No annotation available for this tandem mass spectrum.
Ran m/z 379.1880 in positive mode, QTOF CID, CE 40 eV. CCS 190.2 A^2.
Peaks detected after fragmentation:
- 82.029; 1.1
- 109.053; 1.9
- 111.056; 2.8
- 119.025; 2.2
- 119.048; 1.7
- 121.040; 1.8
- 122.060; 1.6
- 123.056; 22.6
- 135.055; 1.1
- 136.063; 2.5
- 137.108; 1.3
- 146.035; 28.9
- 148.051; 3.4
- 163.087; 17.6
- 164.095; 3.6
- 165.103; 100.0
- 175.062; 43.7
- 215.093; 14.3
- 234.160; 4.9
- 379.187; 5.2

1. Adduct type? [M+H]+
2. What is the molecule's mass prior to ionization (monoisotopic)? 378.1804
3. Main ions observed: 175.062 C8H7N4O+, 165.103 C9H13N2O+, 146.035 C7H4N3O+
4. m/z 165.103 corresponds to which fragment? C9H13N2O+
5. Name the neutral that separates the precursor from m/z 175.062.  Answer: C12H16N2O
6. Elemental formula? C20H22N6O2
7. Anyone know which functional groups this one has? amide, pyridine, pyrrolidine
8. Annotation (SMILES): c1c(C(=O)N2CCC(Oc3cccnc3N3CCCC3)C2)ccc2nncn12
